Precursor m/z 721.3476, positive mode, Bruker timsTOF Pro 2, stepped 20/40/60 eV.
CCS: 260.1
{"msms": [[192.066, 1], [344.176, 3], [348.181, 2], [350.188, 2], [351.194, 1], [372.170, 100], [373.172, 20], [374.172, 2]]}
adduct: [2M+Na]+
formula: C18H24FN3O3
